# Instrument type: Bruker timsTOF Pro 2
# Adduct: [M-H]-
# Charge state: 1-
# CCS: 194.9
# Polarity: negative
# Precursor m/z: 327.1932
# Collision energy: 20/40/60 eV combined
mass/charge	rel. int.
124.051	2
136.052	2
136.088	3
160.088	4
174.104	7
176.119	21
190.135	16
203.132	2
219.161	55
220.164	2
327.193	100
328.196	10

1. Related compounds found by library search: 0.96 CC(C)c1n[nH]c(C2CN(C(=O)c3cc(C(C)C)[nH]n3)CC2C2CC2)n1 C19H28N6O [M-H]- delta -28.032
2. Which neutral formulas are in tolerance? C17H24N6O (-2.1 ppm), C11H29ClN6O3 (+4.6 ppm), C14H27F3N2O3 (+9.4 ppm); 25 CHNOPSFCl formulas within 10 ppm
3. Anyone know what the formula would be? C17H24N6O
4. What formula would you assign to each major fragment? 219.161 C12H19N4-, 190.135 C11H16N3-, 176.119 C10H14N3-, 174.104 C10H12N3-, 160.088 C9H10N3-
5. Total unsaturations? 9
6. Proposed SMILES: Cc1cc(C(=O)N2CC(c3nc(C(C)C)n[nH]3)C(C3CC3)C2)[nH]n1
